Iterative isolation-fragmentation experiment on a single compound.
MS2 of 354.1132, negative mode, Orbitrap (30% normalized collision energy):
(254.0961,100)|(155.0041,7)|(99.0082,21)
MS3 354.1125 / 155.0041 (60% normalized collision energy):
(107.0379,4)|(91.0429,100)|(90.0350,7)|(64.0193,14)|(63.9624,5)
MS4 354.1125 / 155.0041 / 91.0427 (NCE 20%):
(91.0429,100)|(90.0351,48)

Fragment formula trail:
C15H20N3O5S-, minus C9H15N2O3 gives C6H5NO2S-, minus O2S gives C6H5N-
Adduct: [M-H]-
Formula: C15H21N3O5S
Smiles: CN1CCN(S(=O)(=O)c2ccc(NC(=O)CCC(=O)O)cc2)CC1
